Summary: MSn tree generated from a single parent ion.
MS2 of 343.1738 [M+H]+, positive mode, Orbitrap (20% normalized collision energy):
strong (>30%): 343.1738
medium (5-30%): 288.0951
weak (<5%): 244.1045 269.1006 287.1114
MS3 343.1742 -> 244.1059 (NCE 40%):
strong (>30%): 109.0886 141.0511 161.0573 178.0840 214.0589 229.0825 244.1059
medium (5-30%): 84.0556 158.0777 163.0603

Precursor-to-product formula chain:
C16H22F3N4O+ -(C5H9NO)-> C11H13F3N3+
Q: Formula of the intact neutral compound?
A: C16H21F3N4O
Q: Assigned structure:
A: n1c(C(C)(C)C)cc(C(F)(F)F)n2nc(C(=O)NCC(C)C)cc12
